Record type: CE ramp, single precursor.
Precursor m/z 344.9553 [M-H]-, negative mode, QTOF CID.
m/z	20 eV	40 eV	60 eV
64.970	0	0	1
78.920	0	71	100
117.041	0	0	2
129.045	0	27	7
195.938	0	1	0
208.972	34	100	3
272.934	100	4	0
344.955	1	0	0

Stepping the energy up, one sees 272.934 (C8H6BrN2O2S-) lose its lead to 78.920 (Br-).
1. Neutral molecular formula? C11H11BrN2O4S
2. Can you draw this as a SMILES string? CN(CCC(=O)O)S(=O)(=O)c1ccc(C#N)c(Br)c1
